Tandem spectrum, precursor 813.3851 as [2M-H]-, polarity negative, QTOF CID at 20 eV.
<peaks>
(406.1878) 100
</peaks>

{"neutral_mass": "407.1957", "formula": "C22H25N5O3", "rdbe": "13"}
